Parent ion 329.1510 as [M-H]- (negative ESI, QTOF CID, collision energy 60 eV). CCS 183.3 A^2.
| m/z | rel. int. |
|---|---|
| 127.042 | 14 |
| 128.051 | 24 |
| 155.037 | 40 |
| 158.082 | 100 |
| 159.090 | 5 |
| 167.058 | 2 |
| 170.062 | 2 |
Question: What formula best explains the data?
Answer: C18H22N2O4
Question: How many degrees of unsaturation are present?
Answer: 9
Question: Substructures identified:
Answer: carboxylic acid, amide, benzene ring, indole
Question: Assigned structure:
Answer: C(C(=O)O)N(C(=O)Cc1cn(C)c2ccccc12)C1CCOCC1
